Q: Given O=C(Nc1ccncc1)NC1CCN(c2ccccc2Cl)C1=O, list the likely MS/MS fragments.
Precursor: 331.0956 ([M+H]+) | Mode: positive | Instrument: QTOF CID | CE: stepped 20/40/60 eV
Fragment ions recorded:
(95.062, 3) (121.041, 100) (140.027, 9) (211.064, 10)
CCS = 179.2
